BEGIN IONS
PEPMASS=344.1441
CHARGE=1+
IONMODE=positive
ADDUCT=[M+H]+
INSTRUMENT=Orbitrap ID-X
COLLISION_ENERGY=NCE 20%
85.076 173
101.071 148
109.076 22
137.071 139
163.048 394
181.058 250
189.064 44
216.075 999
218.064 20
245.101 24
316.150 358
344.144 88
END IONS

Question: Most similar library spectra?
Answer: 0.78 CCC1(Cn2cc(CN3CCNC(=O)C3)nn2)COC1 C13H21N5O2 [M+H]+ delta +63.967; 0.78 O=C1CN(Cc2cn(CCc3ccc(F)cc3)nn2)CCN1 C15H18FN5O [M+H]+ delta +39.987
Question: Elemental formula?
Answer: C13H16F3N7O
Question: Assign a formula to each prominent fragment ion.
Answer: 316.150 C12H17F3N7+, 163.048 C6H6F3N2+, 101.071 C4H9N2O+, 85.076 C4H9N2+
Question: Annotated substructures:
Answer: lactam; tertiary amine; piperazine; pyrazole; trifluoromethyl
Question: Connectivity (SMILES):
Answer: Cn1nc(Cn2cc(CN3CCNC(=O)C3)nn2)cc1C(F)(F)F
